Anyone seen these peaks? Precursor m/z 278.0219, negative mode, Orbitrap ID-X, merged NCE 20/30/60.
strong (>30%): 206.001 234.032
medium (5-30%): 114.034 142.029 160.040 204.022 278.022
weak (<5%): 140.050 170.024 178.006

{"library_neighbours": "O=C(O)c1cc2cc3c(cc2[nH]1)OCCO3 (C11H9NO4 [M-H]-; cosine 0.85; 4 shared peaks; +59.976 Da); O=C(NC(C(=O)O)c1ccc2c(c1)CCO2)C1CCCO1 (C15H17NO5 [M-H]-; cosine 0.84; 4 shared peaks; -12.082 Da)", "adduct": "[M-H]-", "candidate_formulas": "C11H6FN3O5 (+0.1 ppm), C9H8F3N3O2S (+0.9 ppm), C10H12F2NO2PS (-1.0 ppm), C13H10ClNO4 (-2.4 ppm), C6H9F4N3O3S (-3.2 ppm); 20 CHNOPSFCl formulas within 5 ppm", "formula": "C13H10ClNO4", "fragments": "234.032 C12H9ClNO2-, 206.001 C10H5ClNO2-, 204.022 C11H7ClNO-, 170.024 C10H4NO2-", "smiles": "O=C(O)c1c[nH]cc1-c1cc(Cl)c2c(c1)OCCO2", "name": "4-(8-chloro-2,3-dihydro-1,4-benzodioxin-6-yl)-1H-pyrrole-3-carboxylic acid"}
